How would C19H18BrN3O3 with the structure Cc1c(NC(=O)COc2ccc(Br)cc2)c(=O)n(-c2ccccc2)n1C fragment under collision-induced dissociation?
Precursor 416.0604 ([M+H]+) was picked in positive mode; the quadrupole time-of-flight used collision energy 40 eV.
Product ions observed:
#Product m/z  abundance
184.9603  100
123.0556  58
209.0838  42
216.1139  34
226.0977  33
198.1026  31
227.1041  19
156.9648  17
83.0602  14
204.1137  11
203.1060  10
154.9491  10
202.0971  10
